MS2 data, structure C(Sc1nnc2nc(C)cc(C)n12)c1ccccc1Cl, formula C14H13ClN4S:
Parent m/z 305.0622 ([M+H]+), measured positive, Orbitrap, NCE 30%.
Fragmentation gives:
44.9793 9 CHS+
125.0151 83 C7H6Cl+
149.0819 4 C7H9N4+
156.9872 100 C7H6ClS+
180.0465 13 C7H8N4S+
269.0856 11 C14H13N4S+
305.0621 54 C14H14ClN4S+
